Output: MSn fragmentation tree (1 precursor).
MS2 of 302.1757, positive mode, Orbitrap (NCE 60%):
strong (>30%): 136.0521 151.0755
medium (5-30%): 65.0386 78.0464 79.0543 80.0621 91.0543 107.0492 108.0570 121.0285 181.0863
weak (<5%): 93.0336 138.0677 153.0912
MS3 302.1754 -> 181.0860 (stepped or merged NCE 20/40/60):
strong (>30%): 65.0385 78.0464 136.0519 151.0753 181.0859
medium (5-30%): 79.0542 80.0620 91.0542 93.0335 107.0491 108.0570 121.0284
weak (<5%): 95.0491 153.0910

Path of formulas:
C18H24NO3+ -(C8H11N)-> C10H13O3+
Question: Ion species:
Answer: [M+H]+
Question: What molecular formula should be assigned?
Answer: C18H23NO3
Question: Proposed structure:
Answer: COc1cc(OC)c(OC)cc1CNC(C)c1ccccc1
